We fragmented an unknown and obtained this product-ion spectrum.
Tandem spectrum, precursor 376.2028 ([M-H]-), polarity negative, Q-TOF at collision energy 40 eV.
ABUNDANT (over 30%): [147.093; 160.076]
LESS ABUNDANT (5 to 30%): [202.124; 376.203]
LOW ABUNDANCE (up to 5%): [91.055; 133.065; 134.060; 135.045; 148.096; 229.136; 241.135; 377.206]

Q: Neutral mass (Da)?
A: 377.2103
Q: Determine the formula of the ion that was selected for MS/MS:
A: C23H26N3O2-
Q: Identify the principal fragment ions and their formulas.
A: 202.124 C13H16NO-; 160.076 C10H10NO-; 147.093 C9H11N2-
Q: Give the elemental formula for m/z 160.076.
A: C10H10NO-
Q: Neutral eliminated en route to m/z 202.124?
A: C10H10N2O
Q: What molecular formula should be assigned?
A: C23H27N3O2
Q: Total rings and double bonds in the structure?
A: 12
Q: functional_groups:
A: amide, benzene ring, pyridine, piperidine
Q: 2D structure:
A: c12cc(NC(=O)C3CCCN(C(=O)c4ccc(C)cc4)C3)ncc1CCCC2
